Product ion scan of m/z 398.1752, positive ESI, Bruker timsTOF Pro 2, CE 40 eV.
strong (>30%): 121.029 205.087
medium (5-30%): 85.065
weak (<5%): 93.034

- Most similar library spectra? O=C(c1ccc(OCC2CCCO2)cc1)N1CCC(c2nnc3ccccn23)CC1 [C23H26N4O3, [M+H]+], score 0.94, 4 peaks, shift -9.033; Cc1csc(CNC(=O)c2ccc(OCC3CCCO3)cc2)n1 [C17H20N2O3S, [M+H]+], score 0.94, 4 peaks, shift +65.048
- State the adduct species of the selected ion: [M+H]+
- How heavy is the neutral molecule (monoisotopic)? 397.1671
- State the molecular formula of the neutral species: C18H27N3O5S
- Ion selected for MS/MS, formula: C18H28N3O5S+
- Can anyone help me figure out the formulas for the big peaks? 205.087 C12H13O3+, 121.029 C7H5O2+, 85.065 C5H9O+
- Structure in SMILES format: O=C(c1ccc(OCC2CCCO2)cc1)N1CCN(S(=O)(=O)N(C)C)CC1
